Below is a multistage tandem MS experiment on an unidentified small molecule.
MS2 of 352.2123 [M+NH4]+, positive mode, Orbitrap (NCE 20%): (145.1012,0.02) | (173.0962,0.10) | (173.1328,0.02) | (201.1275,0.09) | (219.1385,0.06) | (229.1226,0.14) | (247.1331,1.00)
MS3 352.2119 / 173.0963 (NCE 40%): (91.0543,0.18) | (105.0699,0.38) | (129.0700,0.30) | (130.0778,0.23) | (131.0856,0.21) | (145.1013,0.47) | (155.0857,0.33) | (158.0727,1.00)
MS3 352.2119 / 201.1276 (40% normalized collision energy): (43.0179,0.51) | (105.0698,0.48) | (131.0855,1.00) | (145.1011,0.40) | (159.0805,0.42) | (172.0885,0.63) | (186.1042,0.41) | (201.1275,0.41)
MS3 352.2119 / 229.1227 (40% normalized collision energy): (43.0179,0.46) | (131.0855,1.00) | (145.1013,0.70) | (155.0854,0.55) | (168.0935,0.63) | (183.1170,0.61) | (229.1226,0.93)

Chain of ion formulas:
C19H30NO5+, minus C7H17NO4 gives C12H13O+
C19H30NO5+, minus C5H13NO4 gives C14H17O+
C19H30NO5+, minus C4H13NO3 gives C15H17O2+
Predicted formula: C19H26O5. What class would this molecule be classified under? Prenol lipids / Terpene lactones. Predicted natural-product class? Terpenoids > Sesquiterpenoids. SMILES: CC(C)C(=O)OC1C2C(CC(C)C3C=CC(=O)C31C)OC(=O)C2C. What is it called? Arnicolide C. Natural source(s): Centipeda minima.
